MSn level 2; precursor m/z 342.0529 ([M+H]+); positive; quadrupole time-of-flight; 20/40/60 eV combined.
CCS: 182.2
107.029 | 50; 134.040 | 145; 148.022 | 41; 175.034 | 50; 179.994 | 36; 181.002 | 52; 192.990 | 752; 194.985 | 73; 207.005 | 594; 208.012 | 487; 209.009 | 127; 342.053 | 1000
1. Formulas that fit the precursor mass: C17H12FN3S2 (-0.1 ppm), C9H18Cl2FNO7 (+3.5 ppm), C7H13ClF4N5O2P (+7.2 ppm), C15H16ClNO4S (-9.5 ppm), C12H10F2N5O3P (-9.7 ppm); 107 CHNOPSFCl formulas within 10 ppm
2. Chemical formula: C17H12FN3S2
3. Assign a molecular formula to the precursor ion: C17H13FN3S2+
4. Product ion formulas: 208.012 C9H8N2S2+, 207.005 C9H7N2S2+, 192.990 C8H5N2S2+
5. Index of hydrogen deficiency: 13
6. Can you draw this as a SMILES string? N#Cc1ccc(F)c(CSc2ncnc3sc4c(c23)CCC4)c1
